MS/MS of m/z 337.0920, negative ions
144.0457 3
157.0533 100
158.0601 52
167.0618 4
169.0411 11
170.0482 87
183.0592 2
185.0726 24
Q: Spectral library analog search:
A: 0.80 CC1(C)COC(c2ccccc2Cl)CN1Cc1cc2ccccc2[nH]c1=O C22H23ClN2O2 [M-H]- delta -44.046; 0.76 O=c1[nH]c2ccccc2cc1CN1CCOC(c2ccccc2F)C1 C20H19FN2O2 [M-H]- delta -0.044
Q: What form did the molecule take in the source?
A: [M-H]-
Q: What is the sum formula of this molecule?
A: C15H13F3N4O2
Q: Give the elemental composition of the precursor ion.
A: C15H12F3N4O2-
Q: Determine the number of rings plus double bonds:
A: 10
Q: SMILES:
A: N#CC1CN(C(=O)NCC(F)(F)F)CC12C(=O)Nc1ccccc12
Q: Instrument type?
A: Bruker timsTOF Pro 2
Q: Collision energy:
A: 60 eV
Q: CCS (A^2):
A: 170.7
